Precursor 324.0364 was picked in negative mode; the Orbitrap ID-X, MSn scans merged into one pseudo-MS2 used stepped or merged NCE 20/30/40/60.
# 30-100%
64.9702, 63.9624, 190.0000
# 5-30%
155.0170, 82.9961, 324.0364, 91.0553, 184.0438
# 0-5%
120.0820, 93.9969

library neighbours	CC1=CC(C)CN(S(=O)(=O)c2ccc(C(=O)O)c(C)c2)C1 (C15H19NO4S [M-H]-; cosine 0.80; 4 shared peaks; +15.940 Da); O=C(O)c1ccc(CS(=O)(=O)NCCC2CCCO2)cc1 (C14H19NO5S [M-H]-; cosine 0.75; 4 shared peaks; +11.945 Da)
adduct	[M-H]-
neutral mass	325.0442
candidate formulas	C14H15NO4S2 (-1.8 ppm), C9H15F4NO3S2 (+2.2 ppm), C13H13FN3O2PS (-4.1 ppm); 40 CHNOPSFCl formulas within 5 ppm
formula	C14H15NO4S2
smiles	Cc1ccc(C(=O)O)cc1S(=O)(=O)N(C)Cc1cccs1
